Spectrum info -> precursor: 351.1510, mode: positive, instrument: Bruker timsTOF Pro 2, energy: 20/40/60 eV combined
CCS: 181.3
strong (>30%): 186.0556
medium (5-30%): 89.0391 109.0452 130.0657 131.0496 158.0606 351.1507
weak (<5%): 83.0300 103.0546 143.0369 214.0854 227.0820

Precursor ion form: [M+H]+. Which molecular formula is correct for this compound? C21H19FN2O2. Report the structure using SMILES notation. Cn1cc(C(=O)N(Cc2cccc(F)c2)C2CC2)c2ccccc2c1=O. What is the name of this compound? N-cyclopropyl-N-[(3-fluorophenyl)methyl]-2-methyl-1-oxo-1,2-dihydroisoquinoline-4-carboxamide.
